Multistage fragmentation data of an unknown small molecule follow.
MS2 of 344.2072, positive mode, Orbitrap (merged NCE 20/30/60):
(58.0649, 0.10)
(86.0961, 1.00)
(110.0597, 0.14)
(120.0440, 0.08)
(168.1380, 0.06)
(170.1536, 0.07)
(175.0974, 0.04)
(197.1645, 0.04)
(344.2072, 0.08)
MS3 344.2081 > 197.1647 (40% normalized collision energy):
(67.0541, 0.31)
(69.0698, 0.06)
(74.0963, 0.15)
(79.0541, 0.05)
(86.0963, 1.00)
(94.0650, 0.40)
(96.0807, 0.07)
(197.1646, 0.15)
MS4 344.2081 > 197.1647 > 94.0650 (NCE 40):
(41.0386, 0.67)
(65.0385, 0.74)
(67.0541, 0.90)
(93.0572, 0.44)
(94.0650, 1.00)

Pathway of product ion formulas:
C18H26N5O2+ -(C7H5N3O)-> C11H21N2O+ -(C5H13NO)-> C6H8N+
{"adduct": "[M+H]+", "formula": "C18H25N5O2", "smiles": "CCN(CC)CC12COCC1CN(C(=O)c1nnn3ccccc13)C2"}
